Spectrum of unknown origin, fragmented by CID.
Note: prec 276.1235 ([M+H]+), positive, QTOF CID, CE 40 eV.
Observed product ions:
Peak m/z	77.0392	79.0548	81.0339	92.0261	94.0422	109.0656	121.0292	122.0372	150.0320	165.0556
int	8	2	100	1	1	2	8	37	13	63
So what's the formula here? C15H17NO4
Which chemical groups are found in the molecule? amide, methoxy, benzene ring, furan
Which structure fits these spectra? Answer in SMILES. CN(Cc1ccco1)C(=O)c1cccc(OC)c1OC
Known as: N-[(furan-2-yl)methyl]-2,3-dimethoxy-N-methylbenzamide
